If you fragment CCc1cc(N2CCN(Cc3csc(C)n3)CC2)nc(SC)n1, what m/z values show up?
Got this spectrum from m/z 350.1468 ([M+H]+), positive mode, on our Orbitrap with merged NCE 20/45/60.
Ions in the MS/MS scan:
44.9793 23 (CHS+) / 70.9948 227 / 112.0214 403 (C5H6NS+) / 130.0321 76 / 150.1026 49 (C8H12N3+) / 170.0748 20 (C7H12N3S+) /
176.1184 22 (C10H14N3+) / 180.0592 21 (C8H10N3S+) / 182.0748 21 (C8H12N3S+) / 196.0903 470 (C9H14N3S+) / 222.1062 90 (C11H16N3S+) / 237.1171 49 (C11H17N4S+) /
350.1464 999 (C16H24N5S2+)
